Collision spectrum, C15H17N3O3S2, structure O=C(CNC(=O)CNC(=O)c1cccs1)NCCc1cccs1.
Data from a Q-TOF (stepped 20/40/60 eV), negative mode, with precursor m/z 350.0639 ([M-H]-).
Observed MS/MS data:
MZ	int
82.9962	6.7
97.0117	8.7
99.0193	7.2
113.0356	48.0
156.0419	27.0
165.9962	2.4
183.0593	4.9
209.0394	4.2
240.0443	18.8
266.0599	100.0
293.0400	2.0
350.0630	61.4
CCS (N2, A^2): 180.1
